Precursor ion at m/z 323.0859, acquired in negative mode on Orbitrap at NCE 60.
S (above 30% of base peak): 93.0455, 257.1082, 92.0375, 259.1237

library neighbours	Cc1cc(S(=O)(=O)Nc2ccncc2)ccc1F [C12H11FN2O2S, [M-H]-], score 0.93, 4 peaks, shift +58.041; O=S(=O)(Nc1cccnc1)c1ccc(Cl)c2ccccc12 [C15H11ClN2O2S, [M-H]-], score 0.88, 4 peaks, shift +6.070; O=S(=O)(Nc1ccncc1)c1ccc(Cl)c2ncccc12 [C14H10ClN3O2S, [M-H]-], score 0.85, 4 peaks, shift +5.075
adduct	[M-H]-
neutral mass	324.0932
formula	C18H16N2O2S
smiles	Cc1ccc(-c2ccc(S(=O)(=O)Nc3cccnc3)cc2)cc1
